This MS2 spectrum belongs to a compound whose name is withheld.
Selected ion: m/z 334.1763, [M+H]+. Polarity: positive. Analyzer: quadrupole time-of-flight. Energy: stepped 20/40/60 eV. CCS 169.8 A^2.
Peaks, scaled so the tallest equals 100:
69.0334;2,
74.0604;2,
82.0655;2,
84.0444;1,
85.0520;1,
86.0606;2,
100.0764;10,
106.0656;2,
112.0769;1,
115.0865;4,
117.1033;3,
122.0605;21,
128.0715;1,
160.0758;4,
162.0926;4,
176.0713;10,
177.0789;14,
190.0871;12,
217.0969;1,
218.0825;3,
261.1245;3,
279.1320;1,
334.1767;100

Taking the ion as [M+H]+, the neutral mass is 334.1763 - 1.0073 = 333.1690 Da.
Searched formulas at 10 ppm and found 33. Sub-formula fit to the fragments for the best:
C17H23N3O4 +0.5 ppm, 100%
C11H24N7O3P +3.6 ppm, 79%
C10H20FN9O3 +5.1 ppm, 85%
C15H20FN7O -6.9 ppm, 98%
C13H19N9O2 +8.6 ppm, 100%
NOTE: C17H23N3O4 and C13H19N9O2 tie on coverage -> reporting C17H23N3O4 (+0.5 ppm, RDBE 8)
Fragment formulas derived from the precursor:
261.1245 C14H17N2O3+, loss of C3H7NO
190.0871 C11H12NO2+, loss of C6H12N2O2
177.0789 C10H11NO2+, loss of C7H13N2O2
176.0713 C10H10NO2+, loss of C7H14N2O2
162.0926 C10H12NO+, loss of C7H12N2O3
160.0758 C10H10NO+, loss of C7H14N2O3
122.0605 C7H8NO+, loss of C10H16N2O3
115.0865 C5H11N2O+, loss of C12H13NO3
100.0764 C5H10NO+, loss of C12H14N2O3; methylene-morpholinium
Annotation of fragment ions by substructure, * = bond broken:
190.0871 *COc1ccc(N2CCCC2=O)cc1
177.0789 *Oc1ccc(N2CCCC2=O)cc1
176.0713 *Oc1ccc(N2CCCC2=O)cc1
162.0926 *c1ccc(N2CCCC2=O)cc1
Candidate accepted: NCC1CN(C(=O)COc2ccc(N3CCCC3=O)cc2)CCO1, C17H23N3O4.
